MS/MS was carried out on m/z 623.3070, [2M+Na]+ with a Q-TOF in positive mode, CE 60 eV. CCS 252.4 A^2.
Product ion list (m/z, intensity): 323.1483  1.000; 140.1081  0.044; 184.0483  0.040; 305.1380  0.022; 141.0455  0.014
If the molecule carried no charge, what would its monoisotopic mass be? 300.1586
Which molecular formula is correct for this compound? C16H20N4O2
Ion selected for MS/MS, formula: C32H40N8NaO4+
Suggested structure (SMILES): n1c(C(=O)NCCN2CCCCCC2=O)cn2ccccc12
